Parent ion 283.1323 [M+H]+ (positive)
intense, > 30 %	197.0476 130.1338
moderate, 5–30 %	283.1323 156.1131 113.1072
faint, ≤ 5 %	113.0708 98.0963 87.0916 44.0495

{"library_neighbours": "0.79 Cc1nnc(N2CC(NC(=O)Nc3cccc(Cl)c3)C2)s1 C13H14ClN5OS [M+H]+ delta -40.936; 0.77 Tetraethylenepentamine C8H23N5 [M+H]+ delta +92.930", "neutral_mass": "282.1247", "candidate_formulas": "C8H16F2N6O3 (-0.6 ppm), C13H19ClN4O (+1.0 ppm), C13H18F4O2 (+2.6 ppm), C10H20ClFN4O2 (-3.0 ppm); 13 CHNOPSFCl formulas within 5 ppm", "formula": "C13H19ClN4O", "precursor_ion": "C13H20ClN4O+", "fragments": "197.0476 C9H10ClN2O+; 130.1338 C6H16N3+; 113.1072 C6H13N2+", "smiles": "O=C(NCCN1CCNCC1)Nc1ccc(Cl)cc1", "instrument": "Orbitrap ID-X", "collision_energy": "NCE 30"}
